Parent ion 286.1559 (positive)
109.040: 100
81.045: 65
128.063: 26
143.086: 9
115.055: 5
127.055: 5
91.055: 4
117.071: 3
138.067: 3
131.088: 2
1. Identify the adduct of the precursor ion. [M+H]+
2. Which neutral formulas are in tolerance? C11H22F3N3S (-0.1 ppm), C16H19N3O2 (+3.1 ppm), C8H24ClN7S (-5.7 ppm); 20 CHNOPSFCl formulas within 10 ppm
3. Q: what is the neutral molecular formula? C16H19N3O2
4. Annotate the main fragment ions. 143.086 C11H11+; 128.063 C10H8+; 115.055 C9H7+; 109.040 C5H5N2O+; 81.045 C4H5N2+
5. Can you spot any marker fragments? 91.055 = benzyl/tropylium
6. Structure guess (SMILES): O=C(Cc1ccn[nH]1)NCC1CCOC1c1ccccc1
7. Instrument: Bruker timsTOF Pro 2
8. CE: 40 eV
9. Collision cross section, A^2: 168.2
